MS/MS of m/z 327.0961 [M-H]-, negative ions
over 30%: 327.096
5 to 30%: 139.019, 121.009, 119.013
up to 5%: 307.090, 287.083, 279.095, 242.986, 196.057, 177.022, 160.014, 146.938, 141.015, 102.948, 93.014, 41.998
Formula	C15H15F3N2O3
Diagnostic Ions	41.998 = cyanate
Smiles	O=C(c1cc(O)ccc1C(F)(F)F)N1CCN(C2CC2)C(=O)C1
Instrument	Orbitrap ID-X
Collision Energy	NCE 20/45/60 merged
